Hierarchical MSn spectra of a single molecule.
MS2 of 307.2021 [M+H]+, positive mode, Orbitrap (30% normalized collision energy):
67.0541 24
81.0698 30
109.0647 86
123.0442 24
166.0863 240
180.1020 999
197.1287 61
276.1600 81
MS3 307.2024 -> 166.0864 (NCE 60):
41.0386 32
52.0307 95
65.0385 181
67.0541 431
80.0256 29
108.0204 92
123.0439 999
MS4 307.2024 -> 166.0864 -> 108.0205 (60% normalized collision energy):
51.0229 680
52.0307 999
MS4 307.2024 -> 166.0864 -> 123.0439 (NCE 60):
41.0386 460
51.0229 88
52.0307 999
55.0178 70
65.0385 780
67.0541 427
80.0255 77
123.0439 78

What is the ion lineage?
C17H27N2O3+ -(C8H15NO)-> C9H12NO2+ -(C3H8N)-> C6H4O2+
C17H27N2O3+ -(C8H15NO)-> C9H12NO2+ -(C2H5N)-> C7H7O2+
{"formula": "C17H26N2O3", "smiles": "CCc1ccc(C(=O)N2CCN(C)C3(CCOCC3)CC2)o1"}
